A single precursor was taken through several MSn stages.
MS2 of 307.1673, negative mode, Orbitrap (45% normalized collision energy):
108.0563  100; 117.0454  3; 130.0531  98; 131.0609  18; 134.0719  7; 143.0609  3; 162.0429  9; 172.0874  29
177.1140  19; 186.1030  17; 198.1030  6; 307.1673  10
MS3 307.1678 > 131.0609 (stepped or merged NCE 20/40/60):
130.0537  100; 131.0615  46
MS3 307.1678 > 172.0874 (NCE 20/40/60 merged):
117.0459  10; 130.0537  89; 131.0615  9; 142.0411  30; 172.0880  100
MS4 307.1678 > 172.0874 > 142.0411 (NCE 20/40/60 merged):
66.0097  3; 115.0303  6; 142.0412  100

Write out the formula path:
C17H19N6- -(C9H12N4)-> C8H7N2-
C17H19N6- -(C7H9N3)-> C10H10N3- -(C2H6)-> C8H4N3-
- Precursor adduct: [M-H]-
- Suggest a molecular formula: C17H20N6
- Assigned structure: Cc1nccc(N2CCN(Cc3nc4ccccc4[nH]3)CC2)n1
